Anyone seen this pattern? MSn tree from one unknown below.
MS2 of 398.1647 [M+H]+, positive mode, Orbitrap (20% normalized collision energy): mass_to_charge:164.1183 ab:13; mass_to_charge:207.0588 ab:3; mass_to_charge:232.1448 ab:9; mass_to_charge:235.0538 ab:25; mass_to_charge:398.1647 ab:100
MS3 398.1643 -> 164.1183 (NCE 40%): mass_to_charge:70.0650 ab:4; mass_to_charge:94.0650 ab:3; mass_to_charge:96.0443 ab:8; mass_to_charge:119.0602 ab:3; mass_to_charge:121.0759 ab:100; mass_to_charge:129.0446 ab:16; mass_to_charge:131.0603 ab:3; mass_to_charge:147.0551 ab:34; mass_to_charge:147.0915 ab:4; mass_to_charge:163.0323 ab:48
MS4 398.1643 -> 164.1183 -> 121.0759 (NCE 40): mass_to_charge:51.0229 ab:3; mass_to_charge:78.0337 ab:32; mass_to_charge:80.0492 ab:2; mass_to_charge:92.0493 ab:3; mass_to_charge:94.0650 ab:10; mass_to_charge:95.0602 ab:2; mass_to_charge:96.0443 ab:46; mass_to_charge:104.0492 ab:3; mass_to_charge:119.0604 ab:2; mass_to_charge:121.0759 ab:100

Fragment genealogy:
C20H24N5O2S+ -(C11H10N2O2S)-> C9H14N3+ -(C2H5N)-> C7H9N2+
FORMULA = C20H23N5O2S
SMILES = O=C(CCCN1C(=O)CSc2ncccc21)N1CCN(c2ccccn2)CC1
NAME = 1-{4-OXO-4-[4-(PYRIDIN-2-YL)PIPERAZIN-1-YL]BUTYL}-1H,2H,3H-PYRIDO[2,3-B][1,4]THIAZIN-2-ONE
